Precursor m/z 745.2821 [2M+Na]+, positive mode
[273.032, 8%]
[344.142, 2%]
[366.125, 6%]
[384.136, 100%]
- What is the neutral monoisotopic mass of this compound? 361.1460
- From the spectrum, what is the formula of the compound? C18H23N3O3S
- MS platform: Bruker timsTOF Pro 2
- Which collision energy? 60 eV
- Collision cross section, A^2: 267.6
